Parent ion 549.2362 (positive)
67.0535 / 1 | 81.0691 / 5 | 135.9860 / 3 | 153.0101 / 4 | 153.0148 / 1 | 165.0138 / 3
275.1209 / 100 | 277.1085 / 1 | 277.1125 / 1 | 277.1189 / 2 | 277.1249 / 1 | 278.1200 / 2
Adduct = [2M+H]+
Formula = C15H18N2OS
Fragments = 275.1209 C15H19N2OS+, 153.0101 C6H5N2OS+, 81.0691 C6H9+
Smiles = N#Cc1ccsc1C(=O)N1CCC2(CCCCC2)C1
Instrument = Bruker timsTOF Pro 2
Collision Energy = 20/40/60 eV combined
Ccs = 237.0
